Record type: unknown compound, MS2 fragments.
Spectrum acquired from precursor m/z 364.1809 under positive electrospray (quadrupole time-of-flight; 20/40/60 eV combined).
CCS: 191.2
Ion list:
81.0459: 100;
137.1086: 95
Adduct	[M+H]+
Formula	C17H25N5O2S
Groups	tertiary amine, sulfonamide, pyridine, piperazine, pyrazole
Smiles	CC(C)(C)n1cc(CN2CCN(S(=O)(=O)c3cccnc3)CC2)cn1
